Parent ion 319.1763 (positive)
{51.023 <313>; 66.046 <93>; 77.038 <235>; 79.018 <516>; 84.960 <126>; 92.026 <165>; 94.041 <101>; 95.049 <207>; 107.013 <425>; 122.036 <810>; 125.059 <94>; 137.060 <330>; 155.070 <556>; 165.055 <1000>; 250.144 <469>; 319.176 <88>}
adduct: [M+H]+
candidate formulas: C14H24F2N4S (+0.2 ppm), C16H22N4O3 (-0.5 ppm), C12H26F3N2O2P (+2.0 ppm), C16H25ClF2N2 (+5.0 ppm); 15 CHNOPSFCl formulas within 5 ppm
formula: C16H22N4O3
precursor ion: C16H23N4O3+
smiles: COc1cc(OC)cc(C(=O)NC(Cn2nccn2)C(C)C)c1
instrument: Orbitrap ID-X, MSn scans merged into one pseudo-MS2
collision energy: merged NCE 20/30/40/60
